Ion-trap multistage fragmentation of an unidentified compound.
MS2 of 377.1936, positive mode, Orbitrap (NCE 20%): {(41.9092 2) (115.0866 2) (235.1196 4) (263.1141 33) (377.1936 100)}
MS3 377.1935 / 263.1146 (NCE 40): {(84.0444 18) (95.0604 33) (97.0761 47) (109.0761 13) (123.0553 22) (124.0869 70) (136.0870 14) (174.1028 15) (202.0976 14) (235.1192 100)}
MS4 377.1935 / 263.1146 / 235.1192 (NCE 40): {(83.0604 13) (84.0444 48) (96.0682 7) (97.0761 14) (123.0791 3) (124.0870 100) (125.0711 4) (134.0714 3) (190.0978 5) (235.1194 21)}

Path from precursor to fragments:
C17H25N6O4+, minus C5H10N2O gives C12H15N4O3+, minus CO gives C11H15N4O2+
In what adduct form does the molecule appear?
[M+H]+
Provide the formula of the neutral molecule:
C17H24N6O4
Deduced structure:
Cn1cncc1CC(NC(=O)C1CCC(=O)N1)C(=O)N1CCCC1C(N)=O
